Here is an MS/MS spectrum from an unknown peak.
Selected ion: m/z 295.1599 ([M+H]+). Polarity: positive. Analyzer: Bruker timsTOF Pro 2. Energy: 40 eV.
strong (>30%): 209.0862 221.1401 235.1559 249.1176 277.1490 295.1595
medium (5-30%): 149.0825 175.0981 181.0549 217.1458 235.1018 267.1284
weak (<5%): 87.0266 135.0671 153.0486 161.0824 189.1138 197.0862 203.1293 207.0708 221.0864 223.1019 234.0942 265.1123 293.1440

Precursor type [M+H]+; M(neutral) = 295.1599 - 1.0073 = 294.1526 Da.
Neutral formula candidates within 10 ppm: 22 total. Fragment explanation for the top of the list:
C15H28Cl2O +3.1 ppm, 65%
C14H28ClO2P +3.7 ppm, 65%
C14H22N4OS +4.0 ppm, 100%
C13H24ClFN2O2 +5.4 ppm, 62%
C11H20F2N4O3 +7.7 ppm, 43%
Discriminating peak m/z 235.1559: C14H22N4OS explains as C12H19N4O+; C15H28Cl2O has no candidate.
C14H22N4OS was retained as the molecular formula: +4.0 ppm, RDBE 6, best fragment agreement.
What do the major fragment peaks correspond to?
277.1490 C14H21N4S+, loss of water (H2O)
249.1176 C12H17N4S+, loss of C2H6O
235.1559 C12H19N4O+, loss of C2H4S
221.1401 C11H17N4O+, loss of C3H6S
209.0862 C9H13N4S+, loss of C5H10O
Observed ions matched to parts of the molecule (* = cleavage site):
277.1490 *C1CCN(c2cc(N3CCSCC3)ncn2)CC1C
249.1176 *CN(CC(*)C)c1cc(N2CCSCC2)ncn1
Formula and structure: C14H22N4OS; C1(O)CCN(c2cc(N3CCSCC3)ncn2)CC1C
